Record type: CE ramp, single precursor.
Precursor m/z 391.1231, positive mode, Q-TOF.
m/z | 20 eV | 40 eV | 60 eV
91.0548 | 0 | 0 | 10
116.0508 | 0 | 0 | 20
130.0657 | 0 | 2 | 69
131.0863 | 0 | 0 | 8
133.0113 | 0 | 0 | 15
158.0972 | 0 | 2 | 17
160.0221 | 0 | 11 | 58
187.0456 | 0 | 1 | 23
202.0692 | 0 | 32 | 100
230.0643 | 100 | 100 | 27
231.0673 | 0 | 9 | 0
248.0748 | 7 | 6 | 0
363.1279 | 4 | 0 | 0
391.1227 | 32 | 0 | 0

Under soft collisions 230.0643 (C13H12NOS+) leads; under hard collisions 202.0692 (C12H12NS+) leads.
1. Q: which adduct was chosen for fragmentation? [M+H]+
2. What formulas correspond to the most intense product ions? 230.0643 C13H12NOS+; 202.0692 C12H12NS+; 187.0456 C11H9NS+; 160.0221 C9H6NS+; 91.0548 C7H7+
3. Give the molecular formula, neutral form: C21H18N4O2S
4. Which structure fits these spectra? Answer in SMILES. c1(NC(=O)c2csc(-c3ccc(C(C)C)cc3)n2)cccc(-c2nnco2)c1
5. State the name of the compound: N-[3-(1,3,4-oxadiazol-2-yl)phenyl]-2-[4-(propan-2-yl)phenyl]-1,3-thiazole-4-carboxamide
